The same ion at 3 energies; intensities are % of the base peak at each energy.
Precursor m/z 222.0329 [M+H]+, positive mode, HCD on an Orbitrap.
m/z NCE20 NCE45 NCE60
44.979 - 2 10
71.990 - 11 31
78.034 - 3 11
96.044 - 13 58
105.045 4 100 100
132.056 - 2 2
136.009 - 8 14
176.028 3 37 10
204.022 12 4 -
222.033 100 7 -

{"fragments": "204.022 C9H6N3OS+; 176.028 C8H6N3S+; 78.034 C5H4N+", "formula": "C9H7N3O2S", "smiles": "O=C(O)c1csc(Nc2ccccn2)n1"}
